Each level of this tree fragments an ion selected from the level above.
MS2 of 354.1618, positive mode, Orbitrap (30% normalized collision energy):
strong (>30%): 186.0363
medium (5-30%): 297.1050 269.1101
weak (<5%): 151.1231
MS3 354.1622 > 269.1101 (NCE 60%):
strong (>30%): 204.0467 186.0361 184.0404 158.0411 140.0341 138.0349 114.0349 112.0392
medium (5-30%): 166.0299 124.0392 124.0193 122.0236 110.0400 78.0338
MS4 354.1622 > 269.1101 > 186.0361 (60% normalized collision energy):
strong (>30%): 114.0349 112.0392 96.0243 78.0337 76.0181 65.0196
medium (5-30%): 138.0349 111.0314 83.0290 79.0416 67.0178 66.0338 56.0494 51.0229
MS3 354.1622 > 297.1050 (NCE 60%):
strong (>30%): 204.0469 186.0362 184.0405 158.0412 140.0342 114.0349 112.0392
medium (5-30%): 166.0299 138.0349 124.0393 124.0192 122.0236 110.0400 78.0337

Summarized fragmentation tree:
C17H22F2N3O3+ -(C4H7NO)-> C13H15F2N2O2+ -(C5H9N)-> C8H6F2NO2+
C17H22F2N3O3+ -(C3H7N)-> C14H15F2N2O3+
{"adduct": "[M+H]+", "formula": "C17H21F2N3O3", "smiles": "O=C(NC1CC1)C1CCCN(C(=O)c2cccnc2OCC(F)F)C1"}
